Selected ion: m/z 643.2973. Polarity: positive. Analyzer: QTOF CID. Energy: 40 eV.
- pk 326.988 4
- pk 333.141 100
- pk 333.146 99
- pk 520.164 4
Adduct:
[2M+Na]+
Candidate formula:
C16H18N6O
